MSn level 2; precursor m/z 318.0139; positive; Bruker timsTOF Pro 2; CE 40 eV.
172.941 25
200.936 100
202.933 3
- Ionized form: [M+H]+
- Candidate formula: C12H13BrFNO3
- Note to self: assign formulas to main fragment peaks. 200.936 C7H3BrFO+; 172.941 C6H3BrF+
- Any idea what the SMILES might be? CC(C)C(NC(=O)c1cc(F)ccc1Br)C(=O)O
- Compound: (2R)-2-[(2-bromo-5-fluorophenyl)formamido]-3-methylbutanoic acid
